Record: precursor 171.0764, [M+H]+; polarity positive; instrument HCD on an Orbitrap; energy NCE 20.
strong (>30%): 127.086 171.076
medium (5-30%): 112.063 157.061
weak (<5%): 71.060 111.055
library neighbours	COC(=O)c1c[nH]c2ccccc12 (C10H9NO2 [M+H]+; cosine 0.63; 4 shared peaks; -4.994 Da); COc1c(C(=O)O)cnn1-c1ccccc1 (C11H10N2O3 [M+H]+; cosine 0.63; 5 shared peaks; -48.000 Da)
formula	C7H10N2O3
fragments	157.061 C6H9N2O3+, 127.086 C6H11N2O+, 112.063 C5H8N2O+
neutral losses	CO2 (carbon dioxide) to 127.086
groups	carboxylic acid; methoxy; pyrazole
smiles	COc1c(C(=O)O)c(C)nn1C
name	5-methoxy-1,3-dimethyl-1H-pyrazole-4-carboxylic acid
